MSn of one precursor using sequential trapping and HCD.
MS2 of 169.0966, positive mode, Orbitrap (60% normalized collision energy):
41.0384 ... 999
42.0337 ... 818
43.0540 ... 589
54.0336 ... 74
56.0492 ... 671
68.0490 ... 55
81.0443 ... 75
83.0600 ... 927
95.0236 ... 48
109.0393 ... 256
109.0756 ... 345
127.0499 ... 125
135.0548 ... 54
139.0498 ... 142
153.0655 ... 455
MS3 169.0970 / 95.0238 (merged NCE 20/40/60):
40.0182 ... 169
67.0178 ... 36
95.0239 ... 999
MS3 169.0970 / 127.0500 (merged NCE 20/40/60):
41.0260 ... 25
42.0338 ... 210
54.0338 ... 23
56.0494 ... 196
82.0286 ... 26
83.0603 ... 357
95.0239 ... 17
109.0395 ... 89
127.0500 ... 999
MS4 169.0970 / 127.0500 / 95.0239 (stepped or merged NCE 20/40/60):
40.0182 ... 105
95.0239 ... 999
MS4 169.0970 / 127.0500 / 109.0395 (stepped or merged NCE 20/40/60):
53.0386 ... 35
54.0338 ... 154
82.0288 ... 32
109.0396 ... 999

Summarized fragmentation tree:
C8H13N2O2+, minus C4H10O gives C4H3N2O+
C8H13N2O2+, minus C3H6 gives C5H7N2O2+, minus CH4O gives C4H3N2O+
C8H13N2O2+, minus C3H6 gives C5H7N2O2+, minus H2O gives C5H5N2O+
{"adduct": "[M+H]+", "formula": "C8H12N2O2", "smiles": "CC(C)c1cc(C(=O)O)n(C)n1"}
